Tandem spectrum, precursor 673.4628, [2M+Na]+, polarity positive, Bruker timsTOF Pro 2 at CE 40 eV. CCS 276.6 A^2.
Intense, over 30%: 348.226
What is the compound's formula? C17H31N3O3. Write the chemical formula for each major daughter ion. 348.226 C17H31N3NaO3+.
